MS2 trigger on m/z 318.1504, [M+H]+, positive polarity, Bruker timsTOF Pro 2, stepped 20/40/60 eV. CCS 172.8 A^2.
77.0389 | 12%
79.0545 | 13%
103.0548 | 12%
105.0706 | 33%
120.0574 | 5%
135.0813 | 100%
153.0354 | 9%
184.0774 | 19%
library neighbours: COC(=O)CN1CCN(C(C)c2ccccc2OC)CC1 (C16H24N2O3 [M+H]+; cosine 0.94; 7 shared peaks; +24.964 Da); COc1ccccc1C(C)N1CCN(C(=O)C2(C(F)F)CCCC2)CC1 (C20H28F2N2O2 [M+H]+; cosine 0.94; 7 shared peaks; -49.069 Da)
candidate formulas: C18H20FNO3 (+1.3 ppm), C18H23NO2S (-5.8 ppm), C12H25ClFNO5 (+8.2 ppm), C14H16FN7O (+9.7 ppm); 38 CHNOPSFCl formulas within 10 ppm
formula: C18H20FNO3
fragments: 184.0774 C9H11FNO2+, 153.0354 C8H6FO2+, 120.0574 C8H8O+, 79.0545 C6H7+, 77.0389 C6H5+
diagnostic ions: 77.0389 = phenyl
rdbe: 9
smiles: COc1ccc(C(=O)N(C)C(C)c2ccccc2OC)cc1F
name: 3-fluoro-4-methoxy-N-[1-(2-methoxyphenyl)ethyl]-N-methylbenzamide
